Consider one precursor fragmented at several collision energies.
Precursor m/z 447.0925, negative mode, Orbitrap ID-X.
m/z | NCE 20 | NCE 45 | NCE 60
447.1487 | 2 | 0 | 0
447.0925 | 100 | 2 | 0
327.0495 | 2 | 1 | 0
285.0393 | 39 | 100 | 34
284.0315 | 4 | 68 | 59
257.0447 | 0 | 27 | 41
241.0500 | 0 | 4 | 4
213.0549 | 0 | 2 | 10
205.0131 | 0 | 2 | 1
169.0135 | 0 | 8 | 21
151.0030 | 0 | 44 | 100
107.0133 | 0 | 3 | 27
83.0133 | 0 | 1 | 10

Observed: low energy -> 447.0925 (C21H19O11-) base peak; high energy -> 151.0030 (C7H3O4-) base peak.
Question: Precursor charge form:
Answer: [M-H]-
Question: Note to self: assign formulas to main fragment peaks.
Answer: 285.0393 C15H9O6-; 284.0315 C15H8O6-; 257.0447 C14H9O5-; 151.0030 C7H3O4-; 107.0133 C6H3O2-
Question: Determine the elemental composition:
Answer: C21H20O11
Question: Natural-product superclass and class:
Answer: Shikimates and Phenylpropanoids > Flavonoids
Question: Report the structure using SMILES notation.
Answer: O=c1c(O)c(-c2ccc(O)cc2)oc2cc(OC3OC(CO)C(O)C(O)C3O)cc(O)c12
